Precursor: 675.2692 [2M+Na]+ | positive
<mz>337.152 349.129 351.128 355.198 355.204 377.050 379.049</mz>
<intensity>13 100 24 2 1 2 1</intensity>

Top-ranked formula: C16H23ClN2O3. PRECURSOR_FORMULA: C32H46Cl2N4NaO6+. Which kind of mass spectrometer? Bruker timsTOF Pro 2. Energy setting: 20/40/60 eV combined. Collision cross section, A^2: 246.8.
